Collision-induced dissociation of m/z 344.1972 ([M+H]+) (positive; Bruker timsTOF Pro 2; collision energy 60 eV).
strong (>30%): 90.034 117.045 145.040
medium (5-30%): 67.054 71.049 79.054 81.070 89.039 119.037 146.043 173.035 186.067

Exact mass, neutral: 343.1896. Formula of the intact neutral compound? C19H25N3O3. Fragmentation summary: 186.067 C10H8N3O+; 173.035 C9H5N2O2+; 145.040 C8H5N2O+; 117.045 C7H5N2+; 81.070 C6H9+; 79.054 C6H7+; 71.049 C4H7O+; 67.054 C5H7+. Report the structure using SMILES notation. CCC1(CC)C(OC)CC1N(C)C(=O)c1n[nH]c2ccccc2c1=O. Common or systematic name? N-(2,2-diethyl-3-methoxycyclobutyl)-N-methyl-4-oxo-1,4-dihydrocinnoline-3-carboxamide.
